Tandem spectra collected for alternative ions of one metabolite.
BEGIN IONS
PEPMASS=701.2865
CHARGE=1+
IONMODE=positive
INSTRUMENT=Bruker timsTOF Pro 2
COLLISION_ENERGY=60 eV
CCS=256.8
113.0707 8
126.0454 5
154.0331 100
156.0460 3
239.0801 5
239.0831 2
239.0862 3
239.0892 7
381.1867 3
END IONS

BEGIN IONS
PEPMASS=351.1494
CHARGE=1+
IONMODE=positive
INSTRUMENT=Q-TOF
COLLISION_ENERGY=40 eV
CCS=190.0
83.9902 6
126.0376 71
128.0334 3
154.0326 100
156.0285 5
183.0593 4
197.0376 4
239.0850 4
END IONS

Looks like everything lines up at 350.1396 from 701.2865 as [2M+H]+; 350.1421 from 351.1494 as [M+H]+ neutral.
{"formula": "C16H22N4O3S", "fragments": "from the [M+H]+ precursor, 239.0850 C11H15N2O2S+; 183.0593 C8H11N2OS+; 154.0326 C7H8NOS+; 126.0376 C6H8NS+; 83.9902 C3H2NS+", "smiles": "CC(C)c1nnc(C2COCCN2C(=O)c2cnc(C(C)C)s2)o1", "name": "3-[5-(propan-2-yl)-1,3,4-oxadiazol-2-yl]-4-[2-(propan-2-yl)-1,3-thiazole-5-carbonyl]morpholine"}
